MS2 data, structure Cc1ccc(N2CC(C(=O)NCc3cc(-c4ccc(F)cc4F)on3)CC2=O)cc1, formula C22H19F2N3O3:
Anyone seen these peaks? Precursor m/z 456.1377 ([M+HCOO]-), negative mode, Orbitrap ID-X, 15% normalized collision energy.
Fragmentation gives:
over 30%: m/z 180.0259 291.0579 410.1315
up to 5%: m/z 44.9977
